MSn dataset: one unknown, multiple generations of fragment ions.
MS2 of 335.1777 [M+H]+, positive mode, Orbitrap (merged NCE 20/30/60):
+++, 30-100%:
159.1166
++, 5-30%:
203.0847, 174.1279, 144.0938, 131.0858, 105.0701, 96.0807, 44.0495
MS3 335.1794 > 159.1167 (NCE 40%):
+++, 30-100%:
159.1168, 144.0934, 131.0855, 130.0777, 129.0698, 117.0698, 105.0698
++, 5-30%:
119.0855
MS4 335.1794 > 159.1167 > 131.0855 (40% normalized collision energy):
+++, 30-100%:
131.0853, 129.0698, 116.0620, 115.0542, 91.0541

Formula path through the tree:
C18H27N2O2S+ -(C6H12N2O2S)-> C12H15+ -(C2H4)-> C10H11+
- What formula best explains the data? C18H26N2O2S
- Write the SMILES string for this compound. Cc1ccccc1C1CC(C)N(S(=O)(=O)CC(C)(C)CC#N)C1
